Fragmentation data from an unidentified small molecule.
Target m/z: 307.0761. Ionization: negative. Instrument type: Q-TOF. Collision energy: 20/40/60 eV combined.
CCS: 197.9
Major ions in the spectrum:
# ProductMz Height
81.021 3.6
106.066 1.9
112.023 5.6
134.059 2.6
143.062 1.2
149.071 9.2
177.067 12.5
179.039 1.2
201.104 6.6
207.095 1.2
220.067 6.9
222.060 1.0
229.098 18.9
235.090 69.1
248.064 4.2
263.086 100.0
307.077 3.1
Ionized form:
[M-H]-
Give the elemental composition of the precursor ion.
C14H15N2O4S-
Neutral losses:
CO2 (carbon dioxide) to 263.086
What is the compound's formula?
C14H16N2O4S
Suggested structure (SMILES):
C(=O)(O)c1coc(C(=O)NC(C)(C)c2nc(C)c(C)s2)c1
